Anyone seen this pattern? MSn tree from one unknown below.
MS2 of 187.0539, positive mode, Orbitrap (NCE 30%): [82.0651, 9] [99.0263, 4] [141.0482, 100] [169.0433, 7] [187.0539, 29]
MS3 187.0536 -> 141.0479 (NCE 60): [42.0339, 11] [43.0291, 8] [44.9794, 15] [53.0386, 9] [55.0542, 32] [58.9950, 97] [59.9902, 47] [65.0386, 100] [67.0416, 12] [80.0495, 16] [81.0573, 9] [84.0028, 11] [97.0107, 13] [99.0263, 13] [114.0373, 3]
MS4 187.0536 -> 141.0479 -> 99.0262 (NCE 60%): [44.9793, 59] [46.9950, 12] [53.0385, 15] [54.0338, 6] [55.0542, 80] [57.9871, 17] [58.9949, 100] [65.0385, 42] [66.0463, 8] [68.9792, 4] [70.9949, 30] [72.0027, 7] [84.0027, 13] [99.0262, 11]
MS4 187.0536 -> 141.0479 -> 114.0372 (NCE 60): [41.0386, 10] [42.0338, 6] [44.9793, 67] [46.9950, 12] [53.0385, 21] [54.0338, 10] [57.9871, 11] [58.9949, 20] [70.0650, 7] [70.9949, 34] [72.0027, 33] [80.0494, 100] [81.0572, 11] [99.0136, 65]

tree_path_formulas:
C7H11N2O2S+ -(CH2O2)-> C6H9N2S+ -(CH2N2)-> C5H7S+
C7H11N2O2S+ -(CH2O2)-> C6H9N2S+ -(CHN)-> C5H8NS+
ADDUCT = [M+H]+
FORMULA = C7H10N2O2S
SMILES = CC(C)c1sc(N)nc1C(=O)O
